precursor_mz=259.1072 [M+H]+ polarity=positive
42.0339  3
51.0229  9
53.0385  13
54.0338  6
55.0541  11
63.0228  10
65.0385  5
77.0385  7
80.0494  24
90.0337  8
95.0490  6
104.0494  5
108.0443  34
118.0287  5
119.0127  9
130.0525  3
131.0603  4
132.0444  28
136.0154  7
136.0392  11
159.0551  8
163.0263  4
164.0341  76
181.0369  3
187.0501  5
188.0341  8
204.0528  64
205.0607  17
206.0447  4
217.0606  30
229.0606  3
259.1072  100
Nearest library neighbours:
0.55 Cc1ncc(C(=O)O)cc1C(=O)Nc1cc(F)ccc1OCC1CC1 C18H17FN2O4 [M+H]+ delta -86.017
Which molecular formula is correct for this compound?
C14H14N2O3
Identify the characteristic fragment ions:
77.0385 = phenyl
Rings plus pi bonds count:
9
Can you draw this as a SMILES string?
O=C(O)c1ccc2c(=O)n3c(nc2c1)CCCCC3
MS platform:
Orbitrap ID-X, MSn scans merged into one pseudo-MS2
Energy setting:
merged NCE 20/40/60
